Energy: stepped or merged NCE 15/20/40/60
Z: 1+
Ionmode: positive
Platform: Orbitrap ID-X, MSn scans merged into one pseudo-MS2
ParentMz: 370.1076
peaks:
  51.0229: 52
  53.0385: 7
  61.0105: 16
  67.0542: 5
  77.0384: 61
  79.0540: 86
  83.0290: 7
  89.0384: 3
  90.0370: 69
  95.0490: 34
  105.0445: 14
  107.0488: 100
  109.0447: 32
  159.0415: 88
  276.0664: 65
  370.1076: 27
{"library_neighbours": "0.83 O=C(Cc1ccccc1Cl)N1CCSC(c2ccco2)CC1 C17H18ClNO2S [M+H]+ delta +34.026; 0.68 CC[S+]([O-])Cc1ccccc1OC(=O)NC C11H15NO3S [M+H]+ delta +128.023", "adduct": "[M+H]+", "candidate_formulas": "C18H18F3NO2S (-1.9 ppm), C10H21Cl2N9S (-3.9 ppm), C18H15F4NO3 (+4.1 ppm), C24H16FNS (+4.3 ppm); 63 CHNOPSFCl formulas within 5 ppm", "formula": "C18H18F3NO2S", "fragments": "159.0415 C8H6F3+; 107.0488 C7H7O+; 79.0540 C6H7+", "diagnostic_ions": "77.0384 = phenyl", "groups": "amide; thioether; benzene ring; furan; trifluoromethyl", "smiles": "O=C(Cc1ccc(C(F)(F)F)cc1)N1CCSC(c2ccco2)CC1"}
